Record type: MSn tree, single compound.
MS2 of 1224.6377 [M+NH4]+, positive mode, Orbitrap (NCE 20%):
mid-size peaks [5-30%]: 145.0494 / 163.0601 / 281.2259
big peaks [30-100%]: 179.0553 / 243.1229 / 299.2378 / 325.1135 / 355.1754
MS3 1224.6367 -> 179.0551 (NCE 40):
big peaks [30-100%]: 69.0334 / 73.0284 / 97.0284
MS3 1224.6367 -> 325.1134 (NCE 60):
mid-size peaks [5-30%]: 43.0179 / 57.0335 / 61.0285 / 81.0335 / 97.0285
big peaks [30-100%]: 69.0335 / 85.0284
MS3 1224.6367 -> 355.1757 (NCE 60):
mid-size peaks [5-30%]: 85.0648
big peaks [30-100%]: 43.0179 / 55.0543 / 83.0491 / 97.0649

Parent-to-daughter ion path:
C58H98NO26+ -(C52H87NO20)-> C6H11O6+
C58H98NO26+ -(C46H77NO16)-> C12H21O10+
C58H98NO26+ -(C40H71NO19)-> C18H27O7+
Formula: C58H94O26
Class: Steroidal glycosides
Np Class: Terpenoids > Steroids
Smiles: CC=C(C)C(=O)OC1C(C)OC(OC2C(C)OC(OC3CCC4(C)C(=CCC5C4CCC4(C)C(C(C)OC6OC(COC7OC(COC8OC(CO)C(O)C(O)C8O)C(O)C(O)C7O)C(O)C(O)C6O)CCC54O)C3)CC2OC)C(O)C1OC
Name: Hoodigoside L
